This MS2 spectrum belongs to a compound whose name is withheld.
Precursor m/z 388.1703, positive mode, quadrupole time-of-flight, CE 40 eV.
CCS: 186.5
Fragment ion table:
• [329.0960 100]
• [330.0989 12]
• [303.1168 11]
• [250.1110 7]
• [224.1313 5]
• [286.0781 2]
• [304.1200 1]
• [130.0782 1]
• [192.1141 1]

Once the [M+H]+ adduct is accounted for, M = 388.1703 - 1.0073 = 387.1630 Da.
Tolerance 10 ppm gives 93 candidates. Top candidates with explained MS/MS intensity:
C18H30NO4PS -0.8 ppm, 91%
C13H25N9OS2 +1.7 ppm, 90%
C18H19F2N7O +2.9 ppm, 90%
C11H27FN7O3PS +3.2 ppm, 91%
C20H25N3O3S +3.5 ppm, 90%
Equal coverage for C20H25N3O3S and C18H30NO4PS in the MS/MS; the formula we report is C20H25N3O3S (+3.5 ppm, RDBE 10).
What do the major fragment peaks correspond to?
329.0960 C17H17N2O3S+, loss of C3H9N
303.1168 C16H19N2O2S+, loss of C4H7NO
250.1110 C16H14N2O+, loss of C4H12NO2S
Annotation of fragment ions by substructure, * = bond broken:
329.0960 *C(=O)c1ccc(N2CCc3ccc(S(C)(=O)=O)cc3CC2)nc1
303.1168 *c1ccc(N2CCc3ccc(S(C)(=O)=O)cc3CC2)nc1
250.1110 *C(=O)c1ccc(N2CCc3ccc(*)cc3CC2)nc1
Pretty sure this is CCCNC(=O)c1ccc(N2CCc3ccc(S(C)(=O)=O)cc3CC2)nc1 - formula checks out as C20H25N3O3S.
